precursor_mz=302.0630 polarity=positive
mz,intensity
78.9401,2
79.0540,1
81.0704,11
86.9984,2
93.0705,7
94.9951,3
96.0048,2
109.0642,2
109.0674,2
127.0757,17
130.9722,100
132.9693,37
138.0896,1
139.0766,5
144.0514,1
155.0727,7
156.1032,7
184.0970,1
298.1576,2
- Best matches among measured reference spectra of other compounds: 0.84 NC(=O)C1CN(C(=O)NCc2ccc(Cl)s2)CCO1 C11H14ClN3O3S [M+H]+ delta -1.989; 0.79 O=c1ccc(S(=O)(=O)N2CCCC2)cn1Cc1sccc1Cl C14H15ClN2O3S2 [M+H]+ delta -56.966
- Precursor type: [M+H]+
- Which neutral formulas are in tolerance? C11H15N3O3S2 (+0.8 ppm), C13H16ClNO3S (+5.9 ppm), C10H14ClF2NO5 (+9.5 ppm); 53 CHNOPSFCl formulas within 10 ppm
- What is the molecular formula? C13H16ClNO3S
- Which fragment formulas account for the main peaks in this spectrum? 130.9722 C5H4ClS+, 127.0757 C7H11O2+, 81.0704 C6H9+
- What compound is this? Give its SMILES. O=C(O)C1CCC(C(=O)NCc2ccc(Cl)s2)CC1
- MS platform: Bruker timsTOF Pro 2
- CE: 20/40/60 eV combined
- CCS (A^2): 173.4
